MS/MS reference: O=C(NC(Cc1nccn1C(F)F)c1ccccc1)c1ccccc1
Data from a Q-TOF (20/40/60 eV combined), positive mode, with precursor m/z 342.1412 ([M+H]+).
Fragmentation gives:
major [over 30%]:
105.0338 [C7H5O+], 171.0924, 221.0892 [C12H11F2N2+]
moderate [5 to 30%]:
77.0387 [C6H5+], 133.0575 [C5H7F2N2+], 169.0768, 342.1416 [C19H18F2N3O+]
minor [up to 5%]:
210.0919 [C14H12NO+]
